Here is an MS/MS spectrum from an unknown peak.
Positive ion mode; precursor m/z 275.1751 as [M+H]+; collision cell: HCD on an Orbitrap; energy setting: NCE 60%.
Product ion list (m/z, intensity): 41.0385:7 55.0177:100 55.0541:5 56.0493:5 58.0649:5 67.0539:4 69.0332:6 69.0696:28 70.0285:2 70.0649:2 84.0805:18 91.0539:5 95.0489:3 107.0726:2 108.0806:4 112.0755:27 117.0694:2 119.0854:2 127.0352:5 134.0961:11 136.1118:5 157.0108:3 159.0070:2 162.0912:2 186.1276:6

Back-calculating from [M+H]+, 275.1751 - 1.0073 yields a neutral mass of 274.1678 Da.
A 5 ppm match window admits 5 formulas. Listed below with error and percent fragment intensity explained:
C16H22N2O2 -1.1 ppm, 96%
C11H23ClN6 +2.0 ppm, 34%
C9H22N8S -3.6 ppm, 40%
C11H22F4N2O +3.6 ppm, 2%
C9H19FN8O +4.5 ppm, 96%
Rather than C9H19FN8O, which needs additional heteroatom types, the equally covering C16H22N2O2 is selected (-1.1 ppm, RDBE 7).
Going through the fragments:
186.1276 C13H16N+, loss of C3H7NO2
136.1118 C9H14N+, loss of C7H9NO2
134.0961 C9H12N+, loss of C7H11NO2
112.0755 C6H10NO+, loss of C10H13NO
84.0805 C5H10N+, loss of C11H13NO2; tetrahydropyridinium (piperidine type)
69.0696 C5H9+, loss of C11H14N2O2
69.0332 C4H5O+, loss of C12H18N2O
55.0177 C3H3O+, loss of C13H20N2O
41.0385 C3H5+, loss of C13H18N2O2
Final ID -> CCc1cc(NC(=O)C2(C)CCC(=O)NC2)ccc1C | C16H22N2O2
